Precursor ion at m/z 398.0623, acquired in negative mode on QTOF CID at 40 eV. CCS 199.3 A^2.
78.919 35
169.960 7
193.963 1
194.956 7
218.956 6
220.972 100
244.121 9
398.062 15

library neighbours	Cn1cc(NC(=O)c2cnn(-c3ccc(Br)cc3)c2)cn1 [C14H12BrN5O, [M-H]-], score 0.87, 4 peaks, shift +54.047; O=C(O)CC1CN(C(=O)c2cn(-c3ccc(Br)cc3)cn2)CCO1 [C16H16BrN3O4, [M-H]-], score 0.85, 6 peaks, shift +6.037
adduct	[M-H]-
formula	C18H18BrN5O
fragments	244.121 C12H14N5O-; 220.972 C9H6BrN2-; 218.956 C9H4BrN2-; 78.919 Br-
smiles	Cc1cnn(CC2CC2)c1NC(=O)c1cn(-c2ccc(Br)cc2)cn1
